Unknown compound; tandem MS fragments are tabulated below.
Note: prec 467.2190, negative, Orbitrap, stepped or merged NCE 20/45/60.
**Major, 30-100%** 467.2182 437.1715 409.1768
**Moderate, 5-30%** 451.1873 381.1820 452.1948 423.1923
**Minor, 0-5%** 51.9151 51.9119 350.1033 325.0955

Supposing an [M-H]- ion, M works out to 467.2190 + 1.0073 = 468.2263 Da.
Searched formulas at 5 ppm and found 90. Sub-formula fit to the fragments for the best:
C19H32N8O4S -1.0 ppm, 97%
C13H31F3N8O7 -1.1 ppm, 97%
C21H35F3N2O4S -1.5 ppm, 98%
C23H33FN2O7 -1.9 ppm, 98%
C27H28N6O2 -2.3 ppm, 98%
Rather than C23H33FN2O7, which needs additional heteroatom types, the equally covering C27H28N6O2 is selected (-2.3 ppm, RDBE 17).
Fragment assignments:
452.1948 C26H24N6O2-, loss of a methyl radical (CH3)
451.1873 C26H23N6O2-, loss of CH4
437.1715 C25H21N6O2-, loss of C2H6
423.1923 C25H23N6O-, loss of C2H4O
409.1768 C24H21N6O-, loss of C3H6O
381.1820 C23H21N6-, loss of C4H6O2
Best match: COc1ccc(-c2nc3ccc(-c4nc5ccc(N6CCN(C)CC6)cc5[nH]4)cc3[nH]2)cc1OC [C27H28N6O2]
